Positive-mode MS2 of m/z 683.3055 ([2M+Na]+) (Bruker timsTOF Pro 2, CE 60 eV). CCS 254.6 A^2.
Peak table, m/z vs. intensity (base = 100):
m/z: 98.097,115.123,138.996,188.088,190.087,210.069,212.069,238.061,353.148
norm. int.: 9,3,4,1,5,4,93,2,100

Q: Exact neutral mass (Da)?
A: 330.1580
Q: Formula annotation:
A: C18H22N2O4
Q: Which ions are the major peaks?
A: 353.148 C18H22N2NaO4+, 212.069 C11H11NNaO2+, 98.097 C6H12N+
Q: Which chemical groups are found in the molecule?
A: amide, lactam, alcohol, benzene ring
Q: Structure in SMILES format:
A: CC(O)(CN1Cc2ccccc2C1=O)C(=O)N1CC(O)(C2CC2)C1
